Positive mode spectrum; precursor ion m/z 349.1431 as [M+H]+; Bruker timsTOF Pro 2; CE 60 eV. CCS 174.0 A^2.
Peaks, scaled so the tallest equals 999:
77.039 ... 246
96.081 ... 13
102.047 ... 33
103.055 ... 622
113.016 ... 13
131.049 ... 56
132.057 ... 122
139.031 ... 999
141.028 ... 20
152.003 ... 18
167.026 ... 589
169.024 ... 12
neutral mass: 348.1353
precursor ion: C17H22ClN4O2+
fragments: 167.026 C9H8ClO+, 139.031 C8H8Cl+, 131.049 C9H7O+, 103.055 C8H7+, 77.039 C6H5+
formula: C17H21ClN4O2
rdbe: 9
smiles: OC1(Cn2ccnn2)CCCN(Cc2cc(Cl)cc3c2OCC3)C1
